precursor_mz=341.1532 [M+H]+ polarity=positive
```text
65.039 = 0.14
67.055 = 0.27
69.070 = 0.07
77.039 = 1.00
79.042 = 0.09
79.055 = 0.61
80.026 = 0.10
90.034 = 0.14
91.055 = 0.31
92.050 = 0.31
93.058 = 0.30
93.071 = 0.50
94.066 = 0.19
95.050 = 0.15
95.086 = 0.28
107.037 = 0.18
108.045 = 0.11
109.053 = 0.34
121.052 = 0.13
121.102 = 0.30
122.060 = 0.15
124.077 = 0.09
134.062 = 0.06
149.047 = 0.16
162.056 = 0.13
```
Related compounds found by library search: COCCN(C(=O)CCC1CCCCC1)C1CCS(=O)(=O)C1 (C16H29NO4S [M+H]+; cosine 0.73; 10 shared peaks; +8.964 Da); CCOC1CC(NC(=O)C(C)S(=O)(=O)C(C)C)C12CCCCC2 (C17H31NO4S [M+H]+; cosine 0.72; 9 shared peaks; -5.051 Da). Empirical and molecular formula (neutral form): C16H24N2O4S. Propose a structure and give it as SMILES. COc1ccc(S(N)(=O)=O)cc1NC(=O)CCC1CCCCC1. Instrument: Bruker timsTOF Pro 2. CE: 60 eV. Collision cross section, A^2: 189.1.
